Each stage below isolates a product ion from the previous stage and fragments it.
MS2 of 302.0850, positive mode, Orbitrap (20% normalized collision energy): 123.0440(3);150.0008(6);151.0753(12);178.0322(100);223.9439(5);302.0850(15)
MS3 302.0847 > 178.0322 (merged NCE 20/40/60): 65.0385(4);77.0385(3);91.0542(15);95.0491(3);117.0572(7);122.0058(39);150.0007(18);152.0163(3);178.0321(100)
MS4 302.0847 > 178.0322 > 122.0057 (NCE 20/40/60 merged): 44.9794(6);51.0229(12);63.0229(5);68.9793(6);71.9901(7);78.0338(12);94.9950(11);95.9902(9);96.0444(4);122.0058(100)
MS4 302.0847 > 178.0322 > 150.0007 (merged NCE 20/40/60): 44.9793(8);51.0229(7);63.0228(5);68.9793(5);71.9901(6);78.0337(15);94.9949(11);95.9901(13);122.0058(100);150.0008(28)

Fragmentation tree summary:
C16H16NO3S+ -(C7H8O2)-> C9H8NOS+ -(C3H4O)-> C6H4NS+
C16H16NO3S+ -(C7H8O2)-> C9H8NOS+ -(C2H4)-> C7H4NOS+
Precursor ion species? [M+H]+. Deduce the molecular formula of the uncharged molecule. C16H15NO3S. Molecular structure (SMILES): COc1ccccc1OCCSc1nc2ccccc2o1.
